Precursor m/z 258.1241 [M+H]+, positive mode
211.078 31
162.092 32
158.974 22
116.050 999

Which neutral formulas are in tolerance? C14H15N3O2 (+1.5 ppm), C9H18F3N3S (-2.1 ppm), C9H16ClN7 (+4.9 ppm), C13H20ClNO2 (-5.6 ppm), C6H20ClN7S (-8.2 ppm); 16 CHNOPSFCl formulas within 10 ppm. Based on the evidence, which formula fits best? C14H15N3O2. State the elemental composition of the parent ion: C14H16N3O2+. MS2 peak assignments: 116.050 C8H6N+. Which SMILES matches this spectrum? CC(C)(C)c1noc(=O)n1Cc1ccc(C#N)cc1. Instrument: Bruker timsTOF Pro 2. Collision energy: 20 eV. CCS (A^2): 163.8.
